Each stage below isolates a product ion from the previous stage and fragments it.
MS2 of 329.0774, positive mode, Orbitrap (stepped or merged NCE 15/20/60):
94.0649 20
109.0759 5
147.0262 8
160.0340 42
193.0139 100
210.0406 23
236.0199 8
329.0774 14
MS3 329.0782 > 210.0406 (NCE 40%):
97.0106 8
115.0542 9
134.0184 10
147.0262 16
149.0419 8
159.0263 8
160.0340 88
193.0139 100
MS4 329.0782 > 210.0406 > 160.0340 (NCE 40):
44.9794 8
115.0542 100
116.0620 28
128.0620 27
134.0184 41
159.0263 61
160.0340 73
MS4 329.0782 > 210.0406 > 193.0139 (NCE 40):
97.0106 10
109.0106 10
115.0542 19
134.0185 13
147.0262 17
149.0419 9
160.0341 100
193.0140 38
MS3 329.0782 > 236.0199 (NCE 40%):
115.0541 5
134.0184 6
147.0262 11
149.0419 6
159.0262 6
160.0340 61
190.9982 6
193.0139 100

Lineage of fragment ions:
C17H17N2OS2+ -(C7H5NO)-> C10H12NS2+ -(H3N)-> C10H9S2+
C17H17N2OS2+ -(C6H7N)-> C11H10NOS2+
Q: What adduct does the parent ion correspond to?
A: [M+H]+
Q: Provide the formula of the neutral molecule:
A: C17H16N2OS2
Q: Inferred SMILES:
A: O=C(NCCc1ccc(-c2cccs2)s1)Nc1ccccc1
